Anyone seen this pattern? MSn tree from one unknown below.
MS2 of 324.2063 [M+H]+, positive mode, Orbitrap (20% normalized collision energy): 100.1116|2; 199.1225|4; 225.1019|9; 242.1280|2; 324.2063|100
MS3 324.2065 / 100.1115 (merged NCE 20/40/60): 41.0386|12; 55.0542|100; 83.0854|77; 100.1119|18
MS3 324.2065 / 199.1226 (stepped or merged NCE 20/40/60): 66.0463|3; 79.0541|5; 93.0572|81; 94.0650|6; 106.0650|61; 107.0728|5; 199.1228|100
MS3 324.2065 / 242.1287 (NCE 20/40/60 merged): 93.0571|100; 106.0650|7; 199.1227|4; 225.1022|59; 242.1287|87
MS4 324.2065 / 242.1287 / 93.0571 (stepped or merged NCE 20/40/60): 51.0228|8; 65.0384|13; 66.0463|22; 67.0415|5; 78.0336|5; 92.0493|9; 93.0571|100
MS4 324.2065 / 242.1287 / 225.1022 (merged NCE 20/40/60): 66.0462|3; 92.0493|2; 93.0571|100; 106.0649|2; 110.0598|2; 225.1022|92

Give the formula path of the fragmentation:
C20H26N3O+, minus C14H12N2O gives C6H14N+
C20H26N3O+, minus C7H11NO gives C13H15N2+
C20H26N3O+, minus C6H10 gives C14H16N3O+, minus C8H9N2O gives C6H7N+
C20H26N3O+, minus C6H10 gives C14H16N3O+, minus H3N gives C14H13N2O+
Formula	C20H25N3O
Smiles	O=C(Nc1cccc(CCc2ccccn2)c1)NC1CCCCC1
